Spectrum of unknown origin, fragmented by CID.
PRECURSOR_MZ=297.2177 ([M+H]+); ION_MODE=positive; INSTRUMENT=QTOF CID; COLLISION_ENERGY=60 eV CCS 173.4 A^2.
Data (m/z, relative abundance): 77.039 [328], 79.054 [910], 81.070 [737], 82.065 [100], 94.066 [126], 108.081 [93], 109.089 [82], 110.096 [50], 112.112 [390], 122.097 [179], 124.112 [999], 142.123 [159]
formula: C16H28N2O3
groups: amide; alcohol; tertiary amine; morpholine
name: 1-(3-cyclopropylmorpholin-4-yl)-2-{[(1-hydroxycyclopentyl)methyl](methyl)amino}ethan-1-one
smiles: CN(CC(=O)N1CCOCC1C1CC1)CC1(O)CCCC1
